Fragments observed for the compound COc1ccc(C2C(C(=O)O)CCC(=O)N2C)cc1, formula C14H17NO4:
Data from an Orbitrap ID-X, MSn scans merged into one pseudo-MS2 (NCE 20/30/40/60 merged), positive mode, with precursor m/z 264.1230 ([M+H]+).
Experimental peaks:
m/z	rel. int.	annotation
50.0151	0.18	C4H2+
76.0306	0.25	C6H4+
91.0541	0.42	C7H7+
102.0463	1.00	C8H6+
115.0542	0.30	C9H7+
145.0647	0.76	C10H9O+
147.0803	0.25	C10H11O+
173.0597	0.84	C11H9O2+
